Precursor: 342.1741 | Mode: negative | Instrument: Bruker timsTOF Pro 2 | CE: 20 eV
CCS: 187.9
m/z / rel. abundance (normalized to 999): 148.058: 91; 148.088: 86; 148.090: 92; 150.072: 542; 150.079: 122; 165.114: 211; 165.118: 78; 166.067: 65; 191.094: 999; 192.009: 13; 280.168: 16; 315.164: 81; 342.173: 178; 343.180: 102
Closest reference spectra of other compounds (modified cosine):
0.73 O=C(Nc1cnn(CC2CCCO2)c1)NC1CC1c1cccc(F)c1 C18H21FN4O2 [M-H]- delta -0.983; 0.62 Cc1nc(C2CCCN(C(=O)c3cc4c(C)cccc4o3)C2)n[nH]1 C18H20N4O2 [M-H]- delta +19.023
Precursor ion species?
[M-H]-
Determine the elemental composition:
C18H22FN5O
RDBE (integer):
10
Can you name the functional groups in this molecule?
urea; benzene ring; aryl fluoride
Can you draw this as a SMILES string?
CCc1nc2n(n1)CC(NC(=O)NC1CC1c1cccc(F)c1)CC2
